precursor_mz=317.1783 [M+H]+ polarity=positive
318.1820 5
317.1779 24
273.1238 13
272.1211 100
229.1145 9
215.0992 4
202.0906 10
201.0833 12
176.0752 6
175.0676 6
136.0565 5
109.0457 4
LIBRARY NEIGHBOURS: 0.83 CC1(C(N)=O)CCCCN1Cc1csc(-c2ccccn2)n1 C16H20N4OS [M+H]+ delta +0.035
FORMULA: C17H21FN4O
FRAGMENTS: 272.1211 C15H15FN3O+; 229.1145 C14H14FN2+; 215.0992 C13H12FN2+; 202.0906 C12H11FN2+; 201.0833 C12H10FN2+; 176.0752 C10H9FN2+; 175.0676 C10H8FN2+; 109.0457 C7H6F+
DIAGNOSTIC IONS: 109.0457 = fluorobenzyl
SMILES: n1c(-c2cccc(F)c2)c[nH]c1C1CCCCN1C(=O)N(C)C
INSTRUMENT: Bruker timsTOF Pro 2
COLLISION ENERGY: stepped 20/40/60 eV
CCS: 174.6
